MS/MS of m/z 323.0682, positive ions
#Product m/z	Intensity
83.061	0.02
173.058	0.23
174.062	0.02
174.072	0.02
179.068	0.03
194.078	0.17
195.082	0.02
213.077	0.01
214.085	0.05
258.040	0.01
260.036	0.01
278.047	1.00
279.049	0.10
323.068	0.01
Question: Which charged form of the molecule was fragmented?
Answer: [M+H]+
Question: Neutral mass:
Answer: 322.0599
Question: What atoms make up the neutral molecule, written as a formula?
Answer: C12H13F3N2O3S
Question: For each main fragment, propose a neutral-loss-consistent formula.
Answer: 278.047 C11H11F3NO2S+
Question: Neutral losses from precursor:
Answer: CH3NO (formamide (or NH3 + CO)) to 278.047
Question: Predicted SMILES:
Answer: Cc1cc(C(F)(F)F)ccc1S(=O)(=O)NC1(C(N)=O)CC1
Question: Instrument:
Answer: Bruker timsTOF Pro 2
Question: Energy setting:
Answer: 20 eV
Question: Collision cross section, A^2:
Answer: 168.0
